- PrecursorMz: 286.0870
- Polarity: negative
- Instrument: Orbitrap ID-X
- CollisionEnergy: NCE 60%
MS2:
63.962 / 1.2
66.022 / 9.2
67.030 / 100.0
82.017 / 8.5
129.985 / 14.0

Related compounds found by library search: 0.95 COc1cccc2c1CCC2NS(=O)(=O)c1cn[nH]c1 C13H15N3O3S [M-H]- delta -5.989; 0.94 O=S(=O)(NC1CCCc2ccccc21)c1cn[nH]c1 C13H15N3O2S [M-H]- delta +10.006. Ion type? [M-H]-. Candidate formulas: C11H17N3O4S (+1.0 ppm), C10H15FN5O2P (-1.6 ppm), C14H14ClN5 (+1.8 ppm), C11H15ClFN5O (-2.2 ppm), C10H19ClFNO5 (+2.4 ppm); 19 CHNOPSFCl formulas within 5 ppm. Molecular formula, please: C11H17N3O4S. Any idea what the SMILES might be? C1COCC12CC(NS(=O)(=O)c1cn[nH]c1)CCO2.
